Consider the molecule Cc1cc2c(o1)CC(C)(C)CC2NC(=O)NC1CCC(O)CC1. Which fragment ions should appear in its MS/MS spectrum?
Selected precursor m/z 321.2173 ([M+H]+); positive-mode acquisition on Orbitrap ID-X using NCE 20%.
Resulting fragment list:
intense [above 30% of base peak]: 163.112 [C11H15O+] | moderate [5-30%]: 159.113 [C7H15N2O2+], 180.138 [C11H18NO+]
